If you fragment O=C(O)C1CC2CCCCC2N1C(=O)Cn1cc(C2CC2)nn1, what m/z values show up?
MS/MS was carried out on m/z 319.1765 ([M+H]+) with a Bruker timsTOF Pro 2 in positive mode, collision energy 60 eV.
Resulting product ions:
Masse 124.113 Int. 100 = C8H14N+, Masse 81.071 Int. 49 = C6H9+, Masse 79.055 Int. 41 = C6H7+
Masse 95.086 Int. 34 = C7H11+, Masse 122.097 Int. 16 = C8H12N+, Masse 110.072 Int. 14 = C5H8N3+
Masse 105.071 Int. 12 = C8H9+, Masse 77.040 Int. 11 = C6H5+
